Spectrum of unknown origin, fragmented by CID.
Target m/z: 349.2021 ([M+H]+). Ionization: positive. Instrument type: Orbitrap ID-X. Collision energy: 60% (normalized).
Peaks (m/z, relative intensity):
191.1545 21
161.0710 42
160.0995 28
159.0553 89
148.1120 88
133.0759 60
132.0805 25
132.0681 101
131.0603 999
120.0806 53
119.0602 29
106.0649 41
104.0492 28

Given [M+H]+, one obtains M = 349.2021 - 1.0073 = 348.1948 Da.
Only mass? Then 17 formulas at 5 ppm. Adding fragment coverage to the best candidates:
C21H24N4O -0.5 ppm, 100%
C16H24F4N4 +3.2 ppm, 30%
C18H25FN4O2 -3.8 ppm, 100%
C14H21FN10 +3.9 ppm, 92%
Coverage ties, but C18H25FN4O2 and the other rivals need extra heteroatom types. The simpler C21H24N4O is right (-0.5 ppm; RDBE 12).
Taking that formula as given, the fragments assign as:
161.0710 C9H9N2O+, loss of C12H16N2
159.0553 C9H7N2O+, loss of C12H18N2
148.1120 C10H14N+, loss of C11H11N3O
133.0759 C8H9N2+, loss of C13H16N2O
132.0681 C8H8N2+, loss of C13H17N2O
131.0603 C8H7N2+, loss of C13H18N2O
120.0806 C8H10N+, loss of C13H15N3O
106.0649 C7H8N+, loss of C14H17N3O
Explained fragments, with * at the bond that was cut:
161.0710 *C(=O)Cc1c[nH]c2ncccc12
159.0553 *C(=O)Cc1c[nH]c2ncccc12
148.1120 *C(CC)CN(*)c1ccccc1
133.0759 *Cc1c[nH]c2ncccc12
Formula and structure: C21H24N4O; CCC1CN(c2ccccc2)CCN1C(=O)Cc1c[nH]c2ncccc12
